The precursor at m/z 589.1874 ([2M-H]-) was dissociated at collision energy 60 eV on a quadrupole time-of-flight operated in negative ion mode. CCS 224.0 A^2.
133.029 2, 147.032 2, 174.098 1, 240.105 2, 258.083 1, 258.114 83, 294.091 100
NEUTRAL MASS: 295.0975
FORMULA: C15H18ClNO3
RDBE: 7
GROUPS: amide, phenol, alcohol, benzene ring, pyrrolidine, aryl chloride
SMILES: O=C(Cc1ccc(O)cc1Cl)N1CC2CCC(O)C2C1
